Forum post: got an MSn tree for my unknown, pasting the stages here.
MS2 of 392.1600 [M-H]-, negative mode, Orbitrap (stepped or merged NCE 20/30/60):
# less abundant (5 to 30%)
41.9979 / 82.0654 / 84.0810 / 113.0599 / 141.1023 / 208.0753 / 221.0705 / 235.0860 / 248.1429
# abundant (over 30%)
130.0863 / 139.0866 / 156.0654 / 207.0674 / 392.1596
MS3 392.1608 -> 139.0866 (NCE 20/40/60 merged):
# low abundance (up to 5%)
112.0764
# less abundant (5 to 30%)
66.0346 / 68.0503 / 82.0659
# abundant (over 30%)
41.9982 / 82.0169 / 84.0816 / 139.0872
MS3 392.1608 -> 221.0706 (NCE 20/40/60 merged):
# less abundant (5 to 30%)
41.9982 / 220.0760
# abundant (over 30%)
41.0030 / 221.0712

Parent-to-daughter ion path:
C22H22N3O4- -(C8H13NO3)-> C14H9N2O-
{"formula": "C22H23N3O4", "smiles": "CC(C)CC(NC(=O)Cn1nc(-c2cccc3ccccc23)ccc1=O)C(=O)O"}
